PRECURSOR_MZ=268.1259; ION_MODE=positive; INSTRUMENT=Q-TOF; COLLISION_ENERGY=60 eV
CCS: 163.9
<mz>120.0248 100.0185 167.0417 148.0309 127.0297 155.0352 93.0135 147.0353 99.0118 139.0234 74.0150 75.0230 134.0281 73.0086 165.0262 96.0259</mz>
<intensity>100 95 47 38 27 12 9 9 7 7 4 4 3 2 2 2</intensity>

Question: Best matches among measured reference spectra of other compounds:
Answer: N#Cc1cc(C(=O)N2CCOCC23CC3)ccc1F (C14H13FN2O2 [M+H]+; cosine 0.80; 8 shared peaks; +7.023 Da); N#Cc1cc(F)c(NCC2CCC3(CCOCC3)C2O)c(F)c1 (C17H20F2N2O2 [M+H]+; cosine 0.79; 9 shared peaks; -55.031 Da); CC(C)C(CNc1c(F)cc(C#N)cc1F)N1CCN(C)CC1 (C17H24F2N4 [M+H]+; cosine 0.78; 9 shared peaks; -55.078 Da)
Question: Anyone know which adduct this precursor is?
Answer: [M+H]+
Question: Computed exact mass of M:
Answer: 267.1183
Question: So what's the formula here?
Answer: C13H15F2N3O
Question: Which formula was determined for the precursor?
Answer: C13H16F2N3O+
Question: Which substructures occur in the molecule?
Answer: amide; aniline nitrogen; nitrile; benzene ring; aryl fluoride
Question: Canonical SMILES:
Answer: CCCNC(=O)CCNc1c(F)cc(C#N)cc1F
Question: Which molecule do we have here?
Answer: 3-[(4-cyano-2,6-difluorophenyl)amino]-N-propylpropanamide
